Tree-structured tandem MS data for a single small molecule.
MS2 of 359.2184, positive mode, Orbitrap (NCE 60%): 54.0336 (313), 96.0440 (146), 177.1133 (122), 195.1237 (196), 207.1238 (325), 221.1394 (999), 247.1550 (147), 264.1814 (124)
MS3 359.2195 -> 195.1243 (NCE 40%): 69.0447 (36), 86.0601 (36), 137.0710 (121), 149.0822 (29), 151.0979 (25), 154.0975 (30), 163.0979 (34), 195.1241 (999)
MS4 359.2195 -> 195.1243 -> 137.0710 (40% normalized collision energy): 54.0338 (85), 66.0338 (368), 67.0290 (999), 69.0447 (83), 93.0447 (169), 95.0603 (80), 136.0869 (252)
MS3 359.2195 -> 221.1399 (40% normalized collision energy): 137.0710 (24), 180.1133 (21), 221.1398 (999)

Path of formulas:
C18H27N6O2+ -(C9H12N2O)-> C9H15N4O+ -(C2H6N2)-> C7H9N2O+
C18H27N6O2+ -(C7H10N2O)-> C11H17N4O+
Q: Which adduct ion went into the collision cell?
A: [M+H]+
Q: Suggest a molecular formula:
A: C18H26N6O2
Q: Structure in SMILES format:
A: Cc1nc(N2CCOCC2)cc(N2CCN(Cc3cnoc3C)CC2)n1
